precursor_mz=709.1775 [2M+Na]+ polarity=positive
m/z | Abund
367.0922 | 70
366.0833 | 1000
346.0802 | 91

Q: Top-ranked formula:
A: C15H13F4N3O2
Q: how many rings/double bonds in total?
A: 9
Q: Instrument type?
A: Bruker timsTOF Pro 2
Q: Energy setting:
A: 40 eV
Q: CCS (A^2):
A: 261.4
